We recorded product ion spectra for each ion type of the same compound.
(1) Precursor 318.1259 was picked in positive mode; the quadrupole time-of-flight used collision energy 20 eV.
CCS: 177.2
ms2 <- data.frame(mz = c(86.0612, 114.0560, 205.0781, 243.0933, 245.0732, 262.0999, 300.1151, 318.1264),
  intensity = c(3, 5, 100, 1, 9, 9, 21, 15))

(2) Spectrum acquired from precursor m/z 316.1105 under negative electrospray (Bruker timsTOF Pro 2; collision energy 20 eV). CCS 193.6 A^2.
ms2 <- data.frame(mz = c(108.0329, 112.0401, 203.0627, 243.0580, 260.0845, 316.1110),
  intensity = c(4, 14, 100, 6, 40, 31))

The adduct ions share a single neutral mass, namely 317.1186 from 318.1259 as [M+H]+; 317.1178 from 316.1105 as [M-H]-.
Question: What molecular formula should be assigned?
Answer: C16H16FN3O3
Question: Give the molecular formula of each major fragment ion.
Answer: from the [M-H]- precursor, 260.0845 C13H11FN3O2-, 243.0580 C13H8FN2O2-, 203.0627 C11H8FN2O-, 112.0401 C5H6NO2-, 108.0329 C5H4N2O-
Question: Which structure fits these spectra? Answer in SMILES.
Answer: CCC(=O)NCC(=O)Nc1ccc(Oc2ccc(F)cc2)cn1
